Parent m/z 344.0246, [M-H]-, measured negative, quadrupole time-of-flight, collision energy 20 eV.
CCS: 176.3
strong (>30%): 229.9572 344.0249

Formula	C11H14F3NO4S2
Precursor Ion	C11H13F3NO4S2-
Fragments	229.9572 C5H3F3NO2S2-
Smiles	CC(C)C(CC(=O)O)NS(=O)(=O)c1ccc(C(F)(F)F)s1
Name	4-methyl-3-[5-(trifluoromethyl)thiophene-2-sulfonamido]pentanoic acid
